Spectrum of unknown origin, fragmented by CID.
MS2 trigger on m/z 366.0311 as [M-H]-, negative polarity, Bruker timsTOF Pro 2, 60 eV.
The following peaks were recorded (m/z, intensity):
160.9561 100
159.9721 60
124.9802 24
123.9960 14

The [M-H]- assignment implies a neutral mass of 366.0311 + 1.0073 = 367.0384 Da.
Neutral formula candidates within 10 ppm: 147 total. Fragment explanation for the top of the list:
C17H15Cl2NO4 +1.5 ppm, 100%
C10H12Cl2F5N5 -1.7 ppm, 100%
C18H11Cl2N5 -2.1 ppm, 100%
Coverage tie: C17H15Cl2NO4 and C18H11Cl2N5. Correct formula C17H15Cl2NO4, mass error +1.5 ppm, RDBE 10.
Subformula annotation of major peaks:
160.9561 C6H3Cl2O-, loss of C11H11NO3
124.9802 C6H2ClO-, loss of C11H12ClNO3
Which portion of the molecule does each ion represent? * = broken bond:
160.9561 *Oc1ccc(Cl)cc1Cl
Confirmed: c1cc(Cl)cc(Cl)c1OCC(=O)NC(CC(=O)O)c1ccccc1 (C17H15Cl2NO4).
